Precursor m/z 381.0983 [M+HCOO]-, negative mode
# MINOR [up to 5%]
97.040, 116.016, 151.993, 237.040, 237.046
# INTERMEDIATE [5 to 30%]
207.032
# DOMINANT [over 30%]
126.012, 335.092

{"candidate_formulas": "C13H21F5S2 (-1.2 ppm), C15H17ClN4O3 (+3.5 ppm), C15H17ClF4N2 (-4.6 ppm), C13H18F6OS (+5.5 ppm), C10H23ClF2N4S2 (-5.9 ppm); 93 CHNOPSFCl formulas within 10 ppm", "formula": "C15H17ClN4O3", "fragments": "335.092 C15H16ClN4O3-; 126.012 C6H5ClN-; 97.040 C4H5N2O-", "groups": "amide, pyridine, pyrazole, aryl chloride", "smiles": "Cn1cc(OC2COCC2NC(=O)Cc2ccncc2Cl)cn1", "instrument": "Bruker timsTOF Pro 2", "collision_energy": "20/40/60 eV combined", "ccs": "182.2"}
